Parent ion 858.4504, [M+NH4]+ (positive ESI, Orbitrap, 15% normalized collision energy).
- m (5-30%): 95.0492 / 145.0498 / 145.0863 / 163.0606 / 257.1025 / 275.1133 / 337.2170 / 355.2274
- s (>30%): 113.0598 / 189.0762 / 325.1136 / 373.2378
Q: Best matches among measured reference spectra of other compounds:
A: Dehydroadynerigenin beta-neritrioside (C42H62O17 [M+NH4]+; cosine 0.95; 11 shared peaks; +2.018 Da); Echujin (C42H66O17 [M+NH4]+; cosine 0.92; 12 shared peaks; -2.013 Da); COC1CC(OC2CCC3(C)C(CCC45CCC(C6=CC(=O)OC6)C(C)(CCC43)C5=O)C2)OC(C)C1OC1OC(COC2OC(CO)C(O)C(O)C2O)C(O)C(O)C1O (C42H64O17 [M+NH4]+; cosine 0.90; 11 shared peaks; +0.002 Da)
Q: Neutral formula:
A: C42H64O17
Q: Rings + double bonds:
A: 11
Q: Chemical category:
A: Steroidal glycosides
Q: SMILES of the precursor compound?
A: COC1CC(OC2CCC3(C)C(=CCC4C3CCC3(C)C(C5=CC(=O)OC5)CCC43O)C2)OC(C)C1OC1OC(COC2OC(CO)C(O)C(O)C2O)C(O)C(O)C1O
